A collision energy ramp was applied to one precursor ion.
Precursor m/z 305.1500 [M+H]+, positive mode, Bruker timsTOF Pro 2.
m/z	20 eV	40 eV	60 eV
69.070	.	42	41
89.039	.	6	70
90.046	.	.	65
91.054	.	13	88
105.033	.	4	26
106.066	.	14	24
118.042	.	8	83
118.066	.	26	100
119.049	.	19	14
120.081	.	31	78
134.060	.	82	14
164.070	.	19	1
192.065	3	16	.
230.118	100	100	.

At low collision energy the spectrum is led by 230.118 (C14H16NO2+); at high energy, 118.066 (C8H8N+) takes over.
FORMULA	C16H20N2O4
SMILES	O=C(O)CNC(=O)c1ccc(CNC(=O)C2CCCC2)cc1
